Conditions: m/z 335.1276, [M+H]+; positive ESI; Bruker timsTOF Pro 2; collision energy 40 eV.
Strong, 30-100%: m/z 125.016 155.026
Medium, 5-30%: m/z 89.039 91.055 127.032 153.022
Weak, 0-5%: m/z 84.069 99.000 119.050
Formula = C16H19ClN4O2
Smiles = COc1ccc(Cl)cc1CN1CCN(C(=O)c2cc[nH]n2)CC1
